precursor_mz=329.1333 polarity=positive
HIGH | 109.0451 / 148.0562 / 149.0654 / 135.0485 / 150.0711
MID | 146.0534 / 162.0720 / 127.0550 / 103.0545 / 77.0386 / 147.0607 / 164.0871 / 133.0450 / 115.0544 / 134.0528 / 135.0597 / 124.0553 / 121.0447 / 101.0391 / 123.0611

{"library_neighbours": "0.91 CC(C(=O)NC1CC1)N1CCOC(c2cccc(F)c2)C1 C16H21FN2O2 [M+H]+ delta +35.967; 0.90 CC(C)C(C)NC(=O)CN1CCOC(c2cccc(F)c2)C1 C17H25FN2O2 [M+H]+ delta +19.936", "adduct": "[M+H]+", "formula": "C15H21FN2O3S", "fragments": "150.0711 C9H9FN+; 148.0562 C9H7FN+; 109.0451 C7H6F+", "groups": "sulfonamide, benzene ring, morpholine, aryl fluoride", "smiles": "O=S(=O)(N1CCOC(C)C1)N1CCc2ccc(F)cc2C1C", "instrument": "Bruker timsTOF Pro 2", "collision_energy": "60 eV", "ccs": "167.0"}
